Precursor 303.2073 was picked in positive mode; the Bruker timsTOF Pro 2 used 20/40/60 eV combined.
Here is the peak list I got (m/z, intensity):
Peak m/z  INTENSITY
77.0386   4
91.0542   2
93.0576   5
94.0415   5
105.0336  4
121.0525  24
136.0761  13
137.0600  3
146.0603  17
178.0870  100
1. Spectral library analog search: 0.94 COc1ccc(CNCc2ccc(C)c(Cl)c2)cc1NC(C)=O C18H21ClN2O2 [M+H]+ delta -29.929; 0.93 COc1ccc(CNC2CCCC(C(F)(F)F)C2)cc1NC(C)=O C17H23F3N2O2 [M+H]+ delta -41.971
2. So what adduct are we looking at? [M+H]+
3. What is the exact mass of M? 302.1994
4. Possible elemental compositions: C18H26N2O2 (+2.0 ppm), C8H24F2N8O2 (+3.3 ppm), C16H31O3P (-3.5 ppm), C17H31ClO2 (-4.1 ppm), C13H26F4N2O (+6.3 ppm); 10 CHNOPSFCl formulas within 10 ppm
5. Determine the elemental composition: C18H26N2O2
6. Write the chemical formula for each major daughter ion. 178.0870 C10H12NO2+; 146.0603 C9H8NO+; 136.0761 C8H10NO+; 121.0525 C7H7NO+; 93.0576 C6H7N+
7. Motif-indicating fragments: 91.0542 = benzyl/tropylium, 77.0386 = phenyl
8. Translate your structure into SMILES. O(C)c1ccc(CNC2CCC23CCCC3)cc1NC(C)=O
